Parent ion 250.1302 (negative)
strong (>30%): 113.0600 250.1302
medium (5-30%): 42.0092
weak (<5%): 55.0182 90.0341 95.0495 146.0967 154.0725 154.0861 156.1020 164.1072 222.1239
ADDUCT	[M-H]-
NEUTRAL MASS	251.1382
FORMULA	C11H17N5O2
GROUPS	amide, morpholine
SMILES	C1(C(=O)N2CCOC(c3nn[nH]n3)C2)CC1(C)C
NAME	4-[(1S)-2,2-dimethylcyclopropanecarbonyl]-2-(1H-1,2,3,4-tetrazol-5-yl)morpholine
INSTRUMENT	Orbitrap ID-X
COLLISION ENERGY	NCE 20/30/60 merged
